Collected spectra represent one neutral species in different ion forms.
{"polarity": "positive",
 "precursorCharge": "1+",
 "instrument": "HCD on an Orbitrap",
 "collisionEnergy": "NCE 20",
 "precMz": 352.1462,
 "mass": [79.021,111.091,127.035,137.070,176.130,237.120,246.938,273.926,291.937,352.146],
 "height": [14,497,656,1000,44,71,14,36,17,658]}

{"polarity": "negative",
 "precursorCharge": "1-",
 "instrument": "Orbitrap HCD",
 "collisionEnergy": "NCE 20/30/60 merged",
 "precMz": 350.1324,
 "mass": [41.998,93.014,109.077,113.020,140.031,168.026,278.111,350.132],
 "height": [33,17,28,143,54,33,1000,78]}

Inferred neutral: 351.1389 from 352.1462 as [M+H]+; 351.1397 from 350.1324 as [M-H]-
formula	C17H19F2N3O3
fragments	from the [M+H]+ precursor, 137.070 C7H9N2O+; 127.035 C7H5F2+; 111.091 C6H11N2+
smiles	Cc1nn(C)c(C)c1C(=O)N(CCC(=O)O)Cc1ccc(F)c(F)c1
